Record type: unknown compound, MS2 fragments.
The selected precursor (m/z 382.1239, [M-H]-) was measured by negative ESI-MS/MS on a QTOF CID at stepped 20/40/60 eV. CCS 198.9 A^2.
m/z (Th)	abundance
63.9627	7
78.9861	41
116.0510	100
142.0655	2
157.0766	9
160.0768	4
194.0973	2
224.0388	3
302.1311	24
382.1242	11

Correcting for [M-H]-, the parent compound comes out at 382.1239 + 1.0073 = 383.1312 Da.
Note: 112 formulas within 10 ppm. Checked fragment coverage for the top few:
C17H22FN3O4S -0.9 ppm, 100%
C20H21N3O3S +2.1 ppm, 100%
C10H22FN9O2S2 -2.6 ppm, 100%
Result: C20H21N3O3S (+2.1 ppm, RDBE 12). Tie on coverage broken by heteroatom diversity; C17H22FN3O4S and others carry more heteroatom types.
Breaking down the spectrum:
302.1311 C19H16N3O-, loss of CH4O2S
157.0766 C10H9N2-, loss of C10H11NO3S
116.0510 C8H6N-, loss of C12H14N2O3S
78.9861 CH3O2S-, loss of C19H17N3O
63.9627 O2S-, loss of C20H20N3O
Observed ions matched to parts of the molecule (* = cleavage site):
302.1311 *Cc1ccc(CNC(=O)c2cc(C)n(-c3ccccc3)n2)cc1
157.0766 *c1cc(C)n(-c2ccccc2)n1
116.0510 *Cc1ccc(CN*)cc1
78.9861 *S(C)(=O)=O
So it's n1(-c2ccccc2)nc(C(=O)NCc2ccc(CS(C)(=O)=O)cc2)cc1C, which fits C20H21N3O3S.
